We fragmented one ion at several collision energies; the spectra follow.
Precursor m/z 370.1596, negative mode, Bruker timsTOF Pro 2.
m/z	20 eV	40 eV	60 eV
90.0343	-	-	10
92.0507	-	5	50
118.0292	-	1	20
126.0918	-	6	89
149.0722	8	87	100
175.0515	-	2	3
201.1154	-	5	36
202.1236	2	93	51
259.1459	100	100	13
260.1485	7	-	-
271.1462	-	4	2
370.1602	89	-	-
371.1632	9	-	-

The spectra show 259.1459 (C15H19N2O2-) as the strongest signal at low energy, with 149.0722 (C8H9N2O-) taking its place at high energy.
Question: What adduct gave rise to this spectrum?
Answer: [M-H]-
Question: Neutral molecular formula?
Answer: C20H25N3O2S
Question: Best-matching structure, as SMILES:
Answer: C(=O)(Nc1cccc(C(=O)N(C)Cc2cnc(C)s2)c1)C1CCCCC1
